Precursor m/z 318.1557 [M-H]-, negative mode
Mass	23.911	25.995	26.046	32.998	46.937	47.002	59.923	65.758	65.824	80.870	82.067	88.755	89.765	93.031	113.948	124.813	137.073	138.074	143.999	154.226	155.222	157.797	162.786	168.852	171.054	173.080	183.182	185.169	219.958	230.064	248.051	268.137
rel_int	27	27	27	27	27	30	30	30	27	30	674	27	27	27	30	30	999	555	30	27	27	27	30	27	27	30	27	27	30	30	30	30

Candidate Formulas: C14H25NO7 (-0.4 ppm), C10H21F4N5O2 (-0.5 ppm), C15H24ClF2N3 (+0.9 ppm), C15H21N5O3 (-4.6 ppm), C11H25N7S2 (+5.3 ppm); 21 CHNOPSFCl formulas within 10 ppm
Formula: C15H21N5O3
Precursor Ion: C15H20N5O3-
Fragments: 137.073 C7H9N2O-, 82.067 C5H8N-
Groups: amide, pyrazole
Smiles: CCCn1nccc1C(=O)NC1(c2nc(C)no2)CCOCC1
Instrument: Bruker timsTOF Pro 2
Collision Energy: 60 eV
Ccs: 198.3
